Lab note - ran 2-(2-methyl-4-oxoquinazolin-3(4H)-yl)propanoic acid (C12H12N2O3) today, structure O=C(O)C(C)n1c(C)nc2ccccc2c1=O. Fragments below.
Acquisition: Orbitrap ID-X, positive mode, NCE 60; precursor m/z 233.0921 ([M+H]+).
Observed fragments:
42.0336:8%, 65.0383:3%, 92.0492:23%, 116.0492:2%, 118.0649:4%, 120.0442:28%, 144.0444:5% = C9H6NO+, 161.0709:100% = C9H9N2O+
